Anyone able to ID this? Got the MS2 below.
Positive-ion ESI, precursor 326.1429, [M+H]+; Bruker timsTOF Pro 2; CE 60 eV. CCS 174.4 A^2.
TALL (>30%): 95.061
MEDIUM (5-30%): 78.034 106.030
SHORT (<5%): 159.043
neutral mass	325.1350
formula	C14H17F2N5O2
rdbe	8
smiles	CN(Cc1cnn(C)c1)C(=O)Nc1cccc(OCC(F)F)n1
